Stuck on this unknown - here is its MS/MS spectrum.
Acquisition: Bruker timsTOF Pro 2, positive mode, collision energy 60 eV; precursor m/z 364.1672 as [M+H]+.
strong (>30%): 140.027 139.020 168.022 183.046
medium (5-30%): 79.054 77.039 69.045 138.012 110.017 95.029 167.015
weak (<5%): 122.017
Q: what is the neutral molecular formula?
C18H22FN3O4
Assigned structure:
COc1ccc(F)c(C(=O)NC2CC(Cn3cccn3)CC2O)c1OC
